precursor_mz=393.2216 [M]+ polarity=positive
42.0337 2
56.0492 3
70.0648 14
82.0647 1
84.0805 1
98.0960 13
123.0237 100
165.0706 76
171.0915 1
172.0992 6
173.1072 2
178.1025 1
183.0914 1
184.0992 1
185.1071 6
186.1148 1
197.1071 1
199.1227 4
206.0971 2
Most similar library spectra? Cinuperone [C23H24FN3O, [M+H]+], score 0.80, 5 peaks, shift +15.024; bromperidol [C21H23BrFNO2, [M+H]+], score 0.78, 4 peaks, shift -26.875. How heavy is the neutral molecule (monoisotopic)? 393.2216. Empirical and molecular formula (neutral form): C24H28FN3O. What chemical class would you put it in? Organooxygen compounds / Carbonyl compounds. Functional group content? ketone; tertiary amine; aniline nitrogen; benzene ring; piperidine; aryl fluoride. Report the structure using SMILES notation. CN1CCN2c3c(cccc31)C1CN(CCCC(=O)c3ccc(F)cc3)CCC12. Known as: lumateperone. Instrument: Orbitrap ID-X. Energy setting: 60% (normalized).
